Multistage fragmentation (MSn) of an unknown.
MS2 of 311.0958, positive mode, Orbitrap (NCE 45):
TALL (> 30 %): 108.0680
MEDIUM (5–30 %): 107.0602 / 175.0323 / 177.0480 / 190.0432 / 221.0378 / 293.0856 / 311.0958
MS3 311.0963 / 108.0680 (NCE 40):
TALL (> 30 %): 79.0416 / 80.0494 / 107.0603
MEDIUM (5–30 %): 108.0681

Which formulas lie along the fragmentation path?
C16H15N4OS+, minus C10H7N2OS gives C6H8N2+
adduct: [M+H]+
formula: C16H14N4OS
smiles: c1(Nc2ccccc2)nc(C(=O)NCc2ccncc2)cs1
